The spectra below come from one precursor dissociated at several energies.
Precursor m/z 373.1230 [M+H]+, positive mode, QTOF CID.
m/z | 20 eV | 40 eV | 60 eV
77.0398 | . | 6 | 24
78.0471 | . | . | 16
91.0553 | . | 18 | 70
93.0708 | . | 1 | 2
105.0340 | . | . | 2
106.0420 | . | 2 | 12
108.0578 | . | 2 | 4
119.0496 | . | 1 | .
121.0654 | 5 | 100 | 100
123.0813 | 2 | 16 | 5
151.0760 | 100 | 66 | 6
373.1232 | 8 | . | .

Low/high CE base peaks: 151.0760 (C9H11O2+) / 121.0654 (C8H9O+).
FRAGMENTS	151.0760 C9H11O2+, 123.0813 C8H11O+, 121.0654 C8H9O+, 106.0420 C7H6O+, 91.0553 C7H7+, 78.0471 C6H6+, 77.0398 C6H5+
FORMULA	C19H20N2O4S
NAME	N-[(2,5-dimethoxyphenyl)methyl]-3-methylquinoline-8-sulfonamide
SMILES	COc1ccc(OC)c(CNS(=O)(=O)c2cccc3cc(C)cnc23)c1
